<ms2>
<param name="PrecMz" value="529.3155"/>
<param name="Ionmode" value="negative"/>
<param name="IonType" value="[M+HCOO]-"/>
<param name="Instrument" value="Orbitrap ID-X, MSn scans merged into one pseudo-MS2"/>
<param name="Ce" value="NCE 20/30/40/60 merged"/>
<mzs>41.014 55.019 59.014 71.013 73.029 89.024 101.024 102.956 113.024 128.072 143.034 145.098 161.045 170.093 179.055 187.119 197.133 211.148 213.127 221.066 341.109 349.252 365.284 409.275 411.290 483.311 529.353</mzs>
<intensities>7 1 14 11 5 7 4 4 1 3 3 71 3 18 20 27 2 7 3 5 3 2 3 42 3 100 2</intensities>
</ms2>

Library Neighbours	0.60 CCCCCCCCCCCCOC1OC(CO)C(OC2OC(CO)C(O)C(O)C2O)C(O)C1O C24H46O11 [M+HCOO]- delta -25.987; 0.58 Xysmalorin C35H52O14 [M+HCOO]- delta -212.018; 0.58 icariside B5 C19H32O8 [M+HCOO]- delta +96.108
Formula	C30H44O5
Diagnostic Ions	59.014 = acetate or sugar cross-ring ion
Class	Lipids and lipid-like molecules / Prenol lipids
Np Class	Terpenoids / Triterpenoids / Lanostane, Tirucallane and Euphane triterpenoids
Name	Poricoic acid B
Smiles	OC(=O)C(CCC=C(C)C)C1C(O)CC2(C)C3=CCC(C(=C)C)C(C)(CCC(=O)O)C3=CCC12C
